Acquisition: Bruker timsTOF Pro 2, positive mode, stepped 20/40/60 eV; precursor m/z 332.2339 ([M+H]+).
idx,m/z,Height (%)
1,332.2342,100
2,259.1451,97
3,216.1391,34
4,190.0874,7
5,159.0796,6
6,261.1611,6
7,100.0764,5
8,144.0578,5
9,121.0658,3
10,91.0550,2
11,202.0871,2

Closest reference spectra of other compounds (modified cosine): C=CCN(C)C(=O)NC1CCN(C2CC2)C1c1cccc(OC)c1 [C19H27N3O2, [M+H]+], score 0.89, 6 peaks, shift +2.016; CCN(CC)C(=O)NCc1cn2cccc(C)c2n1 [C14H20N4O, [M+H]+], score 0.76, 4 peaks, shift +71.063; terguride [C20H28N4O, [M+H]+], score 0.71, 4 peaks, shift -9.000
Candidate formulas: C16H30FN3O3 (-1.5 ppm), C19H29N3O2 (+2.0 ppm), C9H27F2N9O2 (+3.2 ppm), C12H26FN9O (+6.6 ppm); 13 CHNOPSFCl formulas within 10 ppm
Formula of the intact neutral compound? C19H29N3O2
Proposed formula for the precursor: C19H30N3O2+
Major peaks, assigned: 261.1611 C15H21N2O2+, 259.1451 C15H19N2O2+, 216.1391 C14H18NO+, 190.0874 C11H12NO2+, 159.0796 C11H11O+, 100.0764 C5H10NO+
Diagnostic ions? 91.0550 = benzyl/tropylium
2D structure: COc1cccc(C2C(NC(=O)N(C)C(C)C)CCN2C2CC2)c1
